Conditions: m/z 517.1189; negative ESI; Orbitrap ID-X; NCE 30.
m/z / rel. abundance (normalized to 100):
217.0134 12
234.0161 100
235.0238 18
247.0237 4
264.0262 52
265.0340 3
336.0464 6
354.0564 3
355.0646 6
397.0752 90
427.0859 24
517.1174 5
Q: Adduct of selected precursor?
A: [M-H]-
Q: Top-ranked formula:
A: C21H26O15
Q: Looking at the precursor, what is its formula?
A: C21H25O15-
Q: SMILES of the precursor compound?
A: O=c1ccc2c(O)c(C3OC(CO)C(O)C(O)C3O)c(O)c(OC3OC(CO)C(O)C(O)C3O)c2o1
